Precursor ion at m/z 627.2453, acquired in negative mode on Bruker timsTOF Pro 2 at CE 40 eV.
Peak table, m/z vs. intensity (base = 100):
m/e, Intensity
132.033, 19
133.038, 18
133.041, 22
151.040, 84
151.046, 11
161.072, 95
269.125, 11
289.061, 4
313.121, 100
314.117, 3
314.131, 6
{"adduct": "[2M-H]-", "formula": "C17H18N2O4", "fragments": "313.121 C17H17N2O4-; 161.072 C9H9N2O-; 151.040 C8H7O3-; 133.041 C7H5N2O-; 132.033 C7H4N2O-", "smiles": "C(=O)(O)C1CC=CCC1C(=O)Nc1cc(C#N)ccc1OCC"}
